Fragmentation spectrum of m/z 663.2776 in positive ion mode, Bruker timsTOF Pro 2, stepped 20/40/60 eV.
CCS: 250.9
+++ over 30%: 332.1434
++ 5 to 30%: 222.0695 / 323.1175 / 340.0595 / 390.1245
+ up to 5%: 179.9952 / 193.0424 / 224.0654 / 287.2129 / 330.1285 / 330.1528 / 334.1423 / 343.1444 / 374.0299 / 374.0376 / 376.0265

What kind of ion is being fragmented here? [2M+H]+
What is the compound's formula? C17H21N3O2S
What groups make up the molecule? amide, thiophene
What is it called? 5-(1-cyclohexanecarbonylazetidin-3-yl)-3-(4-methylthiophen-3-yl)-1,2,4-oxadiazole
Output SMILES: C1CCCC(C(=O)N2CC(c3nc(-c4cscc4C)no3)C2)C1
